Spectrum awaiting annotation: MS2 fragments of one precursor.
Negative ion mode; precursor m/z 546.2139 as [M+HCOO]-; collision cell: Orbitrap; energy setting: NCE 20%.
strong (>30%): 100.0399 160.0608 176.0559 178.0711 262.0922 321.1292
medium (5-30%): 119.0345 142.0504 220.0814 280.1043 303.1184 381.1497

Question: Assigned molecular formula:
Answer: C18H35N3O13
Question: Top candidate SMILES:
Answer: NC1C(OC2C(CO)OC(OC3C(CO)OC(O)C(N)C3O)C(N)C2O)OC(CO)C(O)C1O
Question: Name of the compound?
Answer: D-Glucosaminide
Question: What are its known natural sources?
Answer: Mycosphaerella pinodes
